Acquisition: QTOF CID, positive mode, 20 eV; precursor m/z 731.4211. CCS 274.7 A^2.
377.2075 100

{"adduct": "[2M+Na]+", "formula": "C19H26N6O"}
